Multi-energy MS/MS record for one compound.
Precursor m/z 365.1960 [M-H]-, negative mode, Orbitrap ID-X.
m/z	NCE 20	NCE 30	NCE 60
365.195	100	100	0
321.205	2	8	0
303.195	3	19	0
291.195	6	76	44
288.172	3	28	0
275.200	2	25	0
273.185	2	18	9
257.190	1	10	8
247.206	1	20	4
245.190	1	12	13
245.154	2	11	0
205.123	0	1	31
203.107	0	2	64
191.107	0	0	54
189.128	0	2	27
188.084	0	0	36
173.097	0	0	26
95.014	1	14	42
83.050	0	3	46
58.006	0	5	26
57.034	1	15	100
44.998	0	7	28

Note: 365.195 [C20H29O6-] is the top peak at low CE, replaced by 57.034 [C3H5O-] once the energy is high.
FRAGMENTS	303.195 C19H27O3-, 291.195 C18H27O3-, 288.172 C18H24O3-, 275.200 C18H27O2-, 273.185 C18H25O2-, 257.190 C18H25O-, 247.206 C17H27O-, 245.190 C17H25O-
FORMULA	C20H30O6
CLASS	Dihydrofurans / Furanones
SMILES	OC1C(O)CC2C(C)(CCC3=CC(=O)OC3O)C(C)CCC2(C)C12CO2
